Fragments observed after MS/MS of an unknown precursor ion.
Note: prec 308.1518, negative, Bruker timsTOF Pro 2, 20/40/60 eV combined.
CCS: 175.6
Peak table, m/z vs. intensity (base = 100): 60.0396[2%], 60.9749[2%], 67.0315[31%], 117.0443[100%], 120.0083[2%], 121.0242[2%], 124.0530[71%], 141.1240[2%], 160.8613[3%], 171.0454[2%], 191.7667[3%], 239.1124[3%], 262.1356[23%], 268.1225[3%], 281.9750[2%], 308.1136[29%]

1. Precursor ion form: [M-H]-
2. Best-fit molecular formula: C17H19N5O
3. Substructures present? amide, aniline nitrogen, nitrile, benzene ring, piperidine, pyrazole
4. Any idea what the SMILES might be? CNC(=O)c1ccn(C2CCCN(c3ccc(C#N)cc3)C2)n1
